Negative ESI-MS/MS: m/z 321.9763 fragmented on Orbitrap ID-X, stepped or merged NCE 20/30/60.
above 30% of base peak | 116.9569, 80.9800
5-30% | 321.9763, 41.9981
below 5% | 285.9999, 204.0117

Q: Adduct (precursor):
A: [M-H]-
Q: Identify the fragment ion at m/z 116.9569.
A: C4H2ClS-
Q: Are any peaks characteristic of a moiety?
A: 41.9981 = cyanate
Q: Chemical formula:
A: C14H10ClNO2S2
Q: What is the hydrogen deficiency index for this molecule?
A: 10
Q: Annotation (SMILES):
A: O=C(NCc1ccc(-c2ccsc2)o1)c1ccc(Cl)s1
